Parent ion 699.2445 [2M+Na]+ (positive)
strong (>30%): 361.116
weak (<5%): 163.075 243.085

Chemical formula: C19H18N2O4. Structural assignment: O=C(Cc1noc2ccccc12)NCc1ccc2c(c1)OCCCO2. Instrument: Bruker timsTOF Pro 2. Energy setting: 60 eV. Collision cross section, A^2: 251.7.
